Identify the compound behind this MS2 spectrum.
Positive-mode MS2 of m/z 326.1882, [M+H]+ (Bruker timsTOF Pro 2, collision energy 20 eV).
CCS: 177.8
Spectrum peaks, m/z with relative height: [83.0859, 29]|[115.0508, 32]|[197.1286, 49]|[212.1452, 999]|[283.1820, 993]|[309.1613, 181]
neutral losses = H3N (ammonia) to 309.1613; CHNO (isocyanic acid) to 283.1820
formula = C16H24FN3O3
smiles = CC(NC(N)=O)C(=O)NC(COc1ccccc1F)C(C)(C)C
